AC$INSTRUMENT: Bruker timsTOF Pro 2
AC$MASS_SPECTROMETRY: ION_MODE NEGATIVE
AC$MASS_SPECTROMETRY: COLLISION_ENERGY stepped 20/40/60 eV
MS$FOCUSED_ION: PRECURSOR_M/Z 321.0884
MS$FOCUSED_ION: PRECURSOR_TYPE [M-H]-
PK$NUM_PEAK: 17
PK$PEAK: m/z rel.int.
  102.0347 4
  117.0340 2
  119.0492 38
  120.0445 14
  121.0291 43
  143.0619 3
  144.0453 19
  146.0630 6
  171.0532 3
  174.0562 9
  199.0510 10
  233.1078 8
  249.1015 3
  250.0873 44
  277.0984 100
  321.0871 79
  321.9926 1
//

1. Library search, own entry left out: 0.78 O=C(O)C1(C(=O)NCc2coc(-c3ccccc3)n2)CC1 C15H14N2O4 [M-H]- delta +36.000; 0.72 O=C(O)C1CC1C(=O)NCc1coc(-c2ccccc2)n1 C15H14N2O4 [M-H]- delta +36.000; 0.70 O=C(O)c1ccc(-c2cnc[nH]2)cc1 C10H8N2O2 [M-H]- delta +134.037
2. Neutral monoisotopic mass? 322.0954
3. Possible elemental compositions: C18H14N2O4 (+1.0 ppm), C13H23ClN2OS2 (+5.1 ppm), C11H19N2O7P (+8.3 ppm); 72 CHNOPSFCl formulas within 10 ppm
4. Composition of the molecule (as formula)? C18H14N2O4
5. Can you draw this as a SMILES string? O=C(O)c1cccc(C(=O)NCc2coc(-c3ccccc3)n2)c1
